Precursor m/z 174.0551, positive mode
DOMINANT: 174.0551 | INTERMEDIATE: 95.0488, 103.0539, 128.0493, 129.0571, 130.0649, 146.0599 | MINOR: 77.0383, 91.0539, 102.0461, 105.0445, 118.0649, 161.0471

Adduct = [M+H]+
Neutral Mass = 173.0477
Formula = C10H7NO2
Name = Isoquinoline-6-carboxylic acid
Smiles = O=C(O)c1ccc2cnccc2c1
Instrument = Orbitrap ID-X
Collision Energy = stepped or merged NCE 20/60
